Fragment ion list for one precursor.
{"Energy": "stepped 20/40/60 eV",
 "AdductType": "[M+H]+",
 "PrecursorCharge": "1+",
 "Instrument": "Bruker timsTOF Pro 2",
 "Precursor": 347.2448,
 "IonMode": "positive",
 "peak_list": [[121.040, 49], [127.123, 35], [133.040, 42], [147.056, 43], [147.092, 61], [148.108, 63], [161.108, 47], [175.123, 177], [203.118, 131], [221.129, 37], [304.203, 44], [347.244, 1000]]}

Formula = C19H30N4O2
Groups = amide, alcohol, tertiary amine, pyridine, piperidine, piperazine
Smiles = CC(O)CN1CCN(C(=O)c2ccnc(N3CCCCC3C)c2)CC1
